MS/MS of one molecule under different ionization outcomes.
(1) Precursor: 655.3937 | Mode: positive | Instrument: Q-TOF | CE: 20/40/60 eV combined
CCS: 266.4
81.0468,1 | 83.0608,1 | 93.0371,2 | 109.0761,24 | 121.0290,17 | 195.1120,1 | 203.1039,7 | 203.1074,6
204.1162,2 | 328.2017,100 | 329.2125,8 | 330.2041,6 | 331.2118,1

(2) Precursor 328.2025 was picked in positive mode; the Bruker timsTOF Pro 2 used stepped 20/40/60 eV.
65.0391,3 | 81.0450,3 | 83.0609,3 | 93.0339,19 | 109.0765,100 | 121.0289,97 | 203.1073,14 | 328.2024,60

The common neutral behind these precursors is 327.1932 from 655.3937 as [2M+H]+; 327.1952 from 328.2025 as [M+H]+.
FORMULA: C19H25N3O2
FRAGMENTS: from the [2M+H]+ precursor, 328.2017 C19H26N3O2+; 203.1074 C13H15O2+; 121.0290 C7H5O2+; 109.0761 C6H9N2+
SMILES: CC(NC(=O)c1ccc(OC2CCCCC2)cc1)c1nccn1C
